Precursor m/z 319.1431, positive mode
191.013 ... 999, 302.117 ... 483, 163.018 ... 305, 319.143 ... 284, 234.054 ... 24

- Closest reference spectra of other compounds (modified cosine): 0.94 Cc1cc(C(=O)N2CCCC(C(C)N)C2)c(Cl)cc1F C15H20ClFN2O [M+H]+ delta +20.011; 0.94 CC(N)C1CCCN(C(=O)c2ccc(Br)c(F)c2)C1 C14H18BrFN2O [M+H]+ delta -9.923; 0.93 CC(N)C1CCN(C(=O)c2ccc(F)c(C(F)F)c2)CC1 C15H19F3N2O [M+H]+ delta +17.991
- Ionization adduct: [M+H]+
- Formula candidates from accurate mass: C15H18F4N2O (+0.9 ppm), C17H22ClF3 (-1.2 ppm), C14H23ClN2O4 (+3.7 ppm), C17H19FN2O3 (-6.7 ppm), C15H18N4O4 (+9.5 ppm); 45 CHNOPSFCl formulas within 10 ppm
- What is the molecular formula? C15H18F4N2O
- Fragment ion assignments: 302.117 C15H16F4NO+, 191.013 C8H3F4O+
- Parent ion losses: H3N (ammonia) to 302.117
- Suggested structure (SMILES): CC(N)C1CCCN(C(=O)c2cc(C(F)(F)F)ccc2F)C1
- MS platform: Bruker timsTOF Pro 2
- CE: 20/40/60 eV combined
- Collision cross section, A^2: 171.1
